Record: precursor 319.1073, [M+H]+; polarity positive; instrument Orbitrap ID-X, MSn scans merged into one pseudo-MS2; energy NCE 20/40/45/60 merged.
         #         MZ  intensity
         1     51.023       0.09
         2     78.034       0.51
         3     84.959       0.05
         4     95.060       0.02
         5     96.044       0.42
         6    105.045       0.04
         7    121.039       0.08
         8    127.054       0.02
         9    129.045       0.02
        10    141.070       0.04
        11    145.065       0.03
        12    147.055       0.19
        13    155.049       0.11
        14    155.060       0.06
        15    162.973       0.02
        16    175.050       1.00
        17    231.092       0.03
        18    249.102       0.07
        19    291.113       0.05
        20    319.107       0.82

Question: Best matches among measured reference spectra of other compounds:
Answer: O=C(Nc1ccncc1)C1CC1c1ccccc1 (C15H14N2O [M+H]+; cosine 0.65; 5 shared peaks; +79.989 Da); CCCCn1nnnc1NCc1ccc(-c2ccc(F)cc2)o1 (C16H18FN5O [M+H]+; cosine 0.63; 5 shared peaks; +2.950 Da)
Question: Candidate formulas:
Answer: C11H18N4O5S (+0.7 ppm), C19H14N2O3 (-1.3 ppm), C13H20Cl2N4O (-4.4 ppm); 36 CHNOPSFCl formulas within 5 ppm
Question: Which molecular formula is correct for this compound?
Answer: C19H14N2O3
Question: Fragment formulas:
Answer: 175.050 C9H7N2O2+, 147.055 C8H7N2O+, 78.034 C5H4N+
Question: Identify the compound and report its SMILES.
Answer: O=C1CC2c3ccccc3C1C1C(=O)N(c3cccnc3)C(=O)C21
